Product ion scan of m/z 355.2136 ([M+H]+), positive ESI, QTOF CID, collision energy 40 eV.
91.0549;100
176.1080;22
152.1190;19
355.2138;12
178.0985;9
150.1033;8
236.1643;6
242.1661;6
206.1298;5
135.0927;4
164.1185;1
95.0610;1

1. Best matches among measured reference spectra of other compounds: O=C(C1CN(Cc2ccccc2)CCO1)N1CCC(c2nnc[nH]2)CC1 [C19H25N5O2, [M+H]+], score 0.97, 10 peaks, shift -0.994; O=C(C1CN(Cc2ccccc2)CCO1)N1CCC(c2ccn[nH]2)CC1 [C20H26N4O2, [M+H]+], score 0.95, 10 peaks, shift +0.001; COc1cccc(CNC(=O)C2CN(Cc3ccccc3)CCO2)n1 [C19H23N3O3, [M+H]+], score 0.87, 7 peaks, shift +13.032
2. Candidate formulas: C20H26N4O2 (+2.1 ppm), C14H28F2N4O4 (-4.3 ppm), C14H31ClN4O4 (+8.3 ppm); 39 CHNOPSFCl formulas within 10 ppm
3. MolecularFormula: C20H26N4O2
4. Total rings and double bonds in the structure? 10
5. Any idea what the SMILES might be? O=C(C1CN(Cc2ccccc2)CCO1)N1CCC(c2c[nH]cn2)CC1
